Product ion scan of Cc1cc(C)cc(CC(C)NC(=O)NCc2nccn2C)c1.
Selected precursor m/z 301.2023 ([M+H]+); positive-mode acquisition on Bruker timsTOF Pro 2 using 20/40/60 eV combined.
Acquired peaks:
       mz Intensity     label
  95.0612       100   C5H7N2+
 112.0875        26  C5H10N3+
 119.0862         5    C9H11+
 138.0668        37  C6H8N3O+
CCS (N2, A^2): 168.8
